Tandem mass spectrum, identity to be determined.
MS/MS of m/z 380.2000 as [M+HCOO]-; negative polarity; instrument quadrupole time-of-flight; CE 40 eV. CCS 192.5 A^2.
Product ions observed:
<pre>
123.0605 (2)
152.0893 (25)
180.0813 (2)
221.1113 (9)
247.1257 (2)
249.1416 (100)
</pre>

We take [M+HCOO]-, so the intact neutral weighs 380.2000 - 44.9982 = 335.2018 Da.
Taking C18H26FN3O2 from the 22 candidates at 10 ppm (+2.7 ppm error, RDBE 7).
Subformula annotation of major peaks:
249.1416 C14H18FN2O-, loss of C5H9NO3
221.1113 C12H14FN2O-, loss of C7H13NO3
152.0893 C9H11FN-, loss of C10H16N2O4
Structure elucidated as CC(C)NC(=O)N1CCCC1C(=O)NCCCc1cccc(F)c1; its formula is C18H26FN3O2.
